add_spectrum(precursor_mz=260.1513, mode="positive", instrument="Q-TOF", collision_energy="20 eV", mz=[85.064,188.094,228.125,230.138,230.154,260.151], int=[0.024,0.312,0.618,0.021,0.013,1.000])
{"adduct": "[M+H-H2O]+", "formula": "C13H19N5O2", "precursor_ion": "C13H18N5O+", "neutral_losses": "CH4O (methanol) to 228.125", "smiles": "COCC(C)(O)CNc1ccc(-n2ccc(C)n2)nn1"}
